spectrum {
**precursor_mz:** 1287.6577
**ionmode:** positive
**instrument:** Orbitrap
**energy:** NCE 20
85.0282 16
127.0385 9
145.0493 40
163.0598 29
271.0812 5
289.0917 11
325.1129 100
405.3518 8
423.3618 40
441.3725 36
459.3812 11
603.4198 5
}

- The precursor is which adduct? [M+H]+
- MONOISOTOPIC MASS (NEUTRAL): 1286.6507
- What's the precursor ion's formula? C60H103O29+
- Assigned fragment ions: 325.1129 C12H21O10+; 163.0598 C6H11O5+; 145.0493 C6H9O4+
- Identify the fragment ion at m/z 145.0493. C6H9O4+
- From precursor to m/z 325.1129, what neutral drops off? C48H82O19
- what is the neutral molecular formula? C60H102O29
- What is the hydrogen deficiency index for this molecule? 10
- Annotated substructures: alcohol; glycoside; steroid-type tetracycle
- Resolved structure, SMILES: CC(CCC(OC1OC(COC2OC(CO)C(O)C(O)C2O)C(O)C(O)C1OC1OC(CO)C(O)C(O)C1O)C(C)(C)O)C1CCC2(C)C3CC=C4C(CCC(OC5OC(CO)C(OC6OC(CO)C(O)C(O)C6O)C(O)C5O)C4(C)C)C3(C)C(O)CC12C
- Record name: Isomogroside V
